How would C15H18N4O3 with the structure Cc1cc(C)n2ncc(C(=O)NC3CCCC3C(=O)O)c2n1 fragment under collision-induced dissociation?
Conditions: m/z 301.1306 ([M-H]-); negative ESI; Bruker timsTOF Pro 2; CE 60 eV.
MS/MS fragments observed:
LARGE [above 30% of base peak] at m/z 65.015, 90.009, 146.072, 171.067.
MEDIUM [5-30%] at m/z 89.015, 103.042, 128.073, 189.079.
CCS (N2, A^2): 169.2
